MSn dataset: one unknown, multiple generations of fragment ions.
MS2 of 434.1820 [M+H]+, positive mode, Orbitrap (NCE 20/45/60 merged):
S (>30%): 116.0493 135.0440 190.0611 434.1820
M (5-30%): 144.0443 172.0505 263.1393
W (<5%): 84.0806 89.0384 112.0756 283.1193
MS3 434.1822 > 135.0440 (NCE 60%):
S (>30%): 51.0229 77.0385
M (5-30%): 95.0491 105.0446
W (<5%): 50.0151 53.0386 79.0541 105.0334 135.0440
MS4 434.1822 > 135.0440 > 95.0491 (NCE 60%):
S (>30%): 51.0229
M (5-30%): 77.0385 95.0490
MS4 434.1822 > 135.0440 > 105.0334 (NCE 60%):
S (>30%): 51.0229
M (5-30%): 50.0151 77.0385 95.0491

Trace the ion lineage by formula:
C23H24N5O4+ -(C15H17N5O2)-> C8H7O2+ -(C2O)-> C6H7O+
C23H24N5O4+ -(C15H17N5O2)-> C8H7O2+ -(CH2O)-> C7H5O+
Formula: C23H23N5O4
Smiles: O=C(NCc1ccc2c(c1)OCO2)C1CCCN(C(=O)c2cc(-c3ccncc3)n[nH]2)C1
Name: N-[(2H-1,3-BENZODIOXOL-5-YL)METHYL]-1-[5-(PYRIDIN-4-YL)-1H-PYRAZOLE-3-CARBONYL]PIPERIDINE-3-CARBOXAMIDE
